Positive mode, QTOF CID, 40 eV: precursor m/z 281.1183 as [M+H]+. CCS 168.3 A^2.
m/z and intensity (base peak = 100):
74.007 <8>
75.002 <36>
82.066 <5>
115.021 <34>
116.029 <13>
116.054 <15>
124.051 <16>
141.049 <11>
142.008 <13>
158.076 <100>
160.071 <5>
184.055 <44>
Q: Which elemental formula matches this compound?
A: C11H16N6OS
Q: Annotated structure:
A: CC(C)Cc1nnc(NC(=O)Nc2cnn(C)c2)s1
